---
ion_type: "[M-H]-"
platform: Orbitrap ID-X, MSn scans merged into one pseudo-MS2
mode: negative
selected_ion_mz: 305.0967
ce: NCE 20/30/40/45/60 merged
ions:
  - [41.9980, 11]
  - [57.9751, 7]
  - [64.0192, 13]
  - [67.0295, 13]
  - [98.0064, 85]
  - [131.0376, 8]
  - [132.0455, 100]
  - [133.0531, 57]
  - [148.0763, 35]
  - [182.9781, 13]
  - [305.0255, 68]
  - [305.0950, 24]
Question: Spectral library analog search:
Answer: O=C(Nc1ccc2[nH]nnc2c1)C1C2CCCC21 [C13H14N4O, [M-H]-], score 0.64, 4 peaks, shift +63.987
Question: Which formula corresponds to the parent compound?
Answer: C15H18N2O3S
Question: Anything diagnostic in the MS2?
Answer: 41.9980 = cyanate
Question: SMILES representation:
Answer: COc1cccc(C(CNC(=O)Nc2cccs2)OC)c1
